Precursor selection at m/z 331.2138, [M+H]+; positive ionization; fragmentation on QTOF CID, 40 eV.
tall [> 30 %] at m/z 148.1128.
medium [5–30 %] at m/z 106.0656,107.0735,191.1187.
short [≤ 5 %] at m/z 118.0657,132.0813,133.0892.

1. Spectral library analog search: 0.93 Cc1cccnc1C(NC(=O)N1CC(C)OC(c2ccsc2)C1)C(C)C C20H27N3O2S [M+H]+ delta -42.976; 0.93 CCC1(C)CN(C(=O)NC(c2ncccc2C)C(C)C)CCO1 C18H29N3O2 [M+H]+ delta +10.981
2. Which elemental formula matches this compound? C18H26N4O2
3. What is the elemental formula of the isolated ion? C18H27N4O2+
4. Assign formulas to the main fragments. 191.1187 C11H15N2O+, 148.1128 C10H14N+, 107.0735 C7H9N+, 106.0656 C7H8N+
5. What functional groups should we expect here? lactam, urea, pyridine
6. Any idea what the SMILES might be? Cc1cccnc1C(NC(=O)N1CC(=O)N(CC2CC2)C1)C(C)C
